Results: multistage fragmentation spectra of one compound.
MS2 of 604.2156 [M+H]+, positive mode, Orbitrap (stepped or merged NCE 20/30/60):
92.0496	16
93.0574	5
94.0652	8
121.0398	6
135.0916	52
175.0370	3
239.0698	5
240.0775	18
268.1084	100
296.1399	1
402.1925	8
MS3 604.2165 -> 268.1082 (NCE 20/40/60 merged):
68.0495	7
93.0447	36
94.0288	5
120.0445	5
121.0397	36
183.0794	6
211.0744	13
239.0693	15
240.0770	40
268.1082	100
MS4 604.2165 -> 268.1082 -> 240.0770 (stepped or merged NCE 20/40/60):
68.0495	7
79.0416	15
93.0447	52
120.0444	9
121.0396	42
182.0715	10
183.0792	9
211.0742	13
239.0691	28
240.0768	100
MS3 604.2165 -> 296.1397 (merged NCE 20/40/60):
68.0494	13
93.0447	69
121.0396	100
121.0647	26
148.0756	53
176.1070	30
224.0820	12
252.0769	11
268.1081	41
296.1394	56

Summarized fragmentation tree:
C32H29F3N5O4+ -(C17H15F3N2O2)-> C15H14N3O2+ -(C2H4)-> C13H10N3O2+
C32H29F3N5O4+ -(C15H11F3N2O2)-> C17H18N3O2+
1. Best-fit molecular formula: C32H28F3N5O4
2. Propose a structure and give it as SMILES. c1ncccc1CN(C(=O)Cc1ccc(OC(F)(F)F)cc1)C(C)c1nc2ncccc2c(=O)n1-c1ccc(OCC)cc1
